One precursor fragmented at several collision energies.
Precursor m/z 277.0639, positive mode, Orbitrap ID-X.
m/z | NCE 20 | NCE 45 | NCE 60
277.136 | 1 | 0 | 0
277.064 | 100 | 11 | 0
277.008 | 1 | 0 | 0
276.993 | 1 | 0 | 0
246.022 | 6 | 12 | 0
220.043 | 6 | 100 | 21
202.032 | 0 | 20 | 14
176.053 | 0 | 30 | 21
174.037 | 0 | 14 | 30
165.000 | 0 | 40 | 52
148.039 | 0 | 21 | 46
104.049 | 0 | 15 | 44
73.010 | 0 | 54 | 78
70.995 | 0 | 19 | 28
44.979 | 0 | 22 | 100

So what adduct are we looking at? [M+H]+
Fragment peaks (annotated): 246.022 C12H8NO3S+; 220.043 C11H10NO2S+; 202.032 C11H8NOS+; 176.053 C10H10NS+; 174.037 C10H8NS+
Proposed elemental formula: C13H12N2O3S
What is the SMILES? CNC(=O)c1sc(-c2cccc(C(=O)O)c2)nc1C
